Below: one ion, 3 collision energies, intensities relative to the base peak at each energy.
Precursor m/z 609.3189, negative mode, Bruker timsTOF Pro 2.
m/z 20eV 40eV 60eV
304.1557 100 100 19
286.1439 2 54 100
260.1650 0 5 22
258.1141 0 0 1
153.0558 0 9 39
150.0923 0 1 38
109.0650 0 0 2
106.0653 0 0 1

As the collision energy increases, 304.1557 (C17H22NO4-) gives way to 286.1439 (C17H20NO3-) as the dominant ion.
Q: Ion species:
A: [2M-H]-
Q: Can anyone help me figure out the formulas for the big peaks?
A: 304.1557 C17H22NO4-; 286.1439 C17H20NO3-; 260.1650 C16H22NO2-; 153.0558 C8H9O3-; 150.0923 C9H12NO-
Q: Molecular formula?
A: C17H23NO4
Q: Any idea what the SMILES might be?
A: CCOCc1cccc(NC(=O)C2CCC(C(=O)O)CC2)c1
